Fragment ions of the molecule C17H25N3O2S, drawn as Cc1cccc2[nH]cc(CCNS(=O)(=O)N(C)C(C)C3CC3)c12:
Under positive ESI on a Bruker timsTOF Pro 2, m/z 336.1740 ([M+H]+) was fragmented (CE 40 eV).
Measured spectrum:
S [>30%] at m/z 170.097, 158.097, 144.081.
M [5-30%] at m/z 226.159, 212.144, 197.119, 196.113, 185.112, 184.112, 183.104, 182.097, 173.108, 169.087, 168.081, 157.089, 156.081, 146.097, 143.074.
W [<5%] at m/z 211.134, 69.071.
CCS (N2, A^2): 174.2
